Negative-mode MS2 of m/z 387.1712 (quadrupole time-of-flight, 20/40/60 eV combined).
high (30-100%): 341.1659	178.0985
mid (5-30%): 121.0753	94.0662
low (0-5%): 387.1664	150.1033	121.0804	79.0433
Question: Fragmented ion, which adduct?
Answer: [M+HCOO]-
Question: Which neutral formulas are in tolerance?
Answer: C15H26N4O3S (+1.3 ppm), C16H19FN8 (+3.9 ppm), C14H31ClN2O3S (-4.1 ppm), C15H26F4N2S (-6.7 ppm); 45 CHNOPSFCl formulas within 10 ppm
Question: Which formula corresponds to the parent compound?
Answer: C15H26N4O3S
Question: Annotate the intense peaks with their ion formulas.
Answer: 341.1659 C15H25N4O3S-; 178.0985 C9H12N3O-; 94.0662 C6H8N-
Question: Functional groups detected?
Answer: amide, sulfonamide, pyrrolidine, pyrazole
Question: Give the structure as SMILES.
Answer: CNC(=O)C1CN(S(=O)(=O)CC(C)(C)C)CC1c1cnn(C)c1
